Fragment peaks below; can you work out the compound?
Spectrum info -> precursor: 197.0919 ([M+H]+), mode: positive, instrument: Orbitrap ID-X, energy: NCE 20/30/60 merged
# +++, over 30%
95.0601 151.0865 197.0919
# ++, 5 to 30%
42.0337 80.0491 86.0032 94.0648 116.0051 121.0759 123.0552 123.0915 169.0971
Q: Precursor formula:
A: C9H13N2O3+
Q: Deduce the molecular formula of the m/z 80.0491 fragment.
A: C5H6N+
Q: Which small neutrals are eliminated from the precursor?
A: CO (carbon monoxide) to 169.0971; CH2O2 (formic acid (or H2O + CO)) to 151.0865; C3H6O2 (C3H6O2 (methyl acetate or propionic acid)) to 123.0552
Q: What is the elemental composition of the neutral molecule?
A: C9H12N2O3
Q: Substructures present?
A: carboxylic acid, pyrazole
Q: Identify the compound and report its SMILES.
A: Cn1cc(C2CCOC2C(=O)O)cn1
